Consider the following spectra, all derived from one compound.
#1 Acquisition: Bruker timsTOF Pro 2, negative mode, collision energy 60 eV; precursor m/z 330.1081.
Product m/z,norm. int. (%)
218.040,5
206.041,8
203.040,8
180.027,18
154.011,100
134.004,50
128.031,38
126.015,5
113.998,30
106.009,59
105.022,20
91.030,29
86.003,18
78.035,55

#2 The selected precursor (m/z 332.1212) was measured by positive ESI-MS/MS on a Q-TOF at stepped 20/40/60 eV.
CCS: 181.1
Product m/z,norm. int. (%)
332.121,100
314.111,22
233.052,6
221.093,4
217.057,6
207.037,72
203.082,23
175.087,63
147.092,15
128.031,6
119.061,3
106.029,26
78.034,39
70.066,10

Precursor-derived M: 331.1154 from 330.1081 as [M-H]-; 331.1139 from 332.1212 as [M+H]+.
{"formula": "C17H15F2N3O2", "fragments": "from the [M+H]+ precursor, 314.111 C17H14F2N3O+; 203.082 C11H11N2O2+; 175.087 C10H11N2O+; 147.092 C9H11N2+; 106.029 C6H4NO+", "smiles": "O=C(Nc1ccc(F)c(F)c1)c1cccc(C(=O)N2CCCC2)n1", "name": "N-(3,4-difluorophenyl)-6-(pyrrolidine-1-carbonyl)pyridine-2-carboxamide"}
